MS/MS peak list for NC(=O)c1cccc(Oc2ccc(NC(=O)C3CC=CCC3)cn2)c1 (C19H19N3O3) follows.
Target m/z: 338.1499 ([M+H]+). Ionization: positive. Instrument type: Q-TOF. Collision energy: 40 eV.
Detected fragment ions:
81.0708|20 "C6H9+",147.0560|5 "C8H7N2O+",158.0608|5 "C10H8NO+",184.0635|6 "C11H8N2O+",185.0718|100 "C11H9N2O+",186.0556|6 "C11H8NO2+",187.0873|13 "C11H11N2O+",211.0512|30 "C12H7N2O2+",213.0667|36 "C12H9N2O2+",239.0458|17 "C13H7N2O3+",239.0823|69 "C14H11N2O2+",241.0614|14 "C13H9N2O3+",241.0981|17 "C14H13N2O2+",267.0772|29 "C15H11N2O3+",293.1296|55 "C18H17N2O2+",321.1247|67 "C19H17N2O3+".
